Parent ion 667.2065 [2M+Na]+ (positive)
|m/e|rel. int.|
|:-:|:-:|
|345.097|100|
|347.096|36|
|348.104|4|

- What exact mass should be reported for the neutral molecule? 322.1084
- Give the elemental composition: C16H19ClN2O3
- Which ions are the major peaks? 345.097 C16H19ClN2NaO3+
- MS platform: Bruker timsTOF Pro 2
- CE: stepped 20/40/60 eV
- Collision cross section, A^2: 248.2
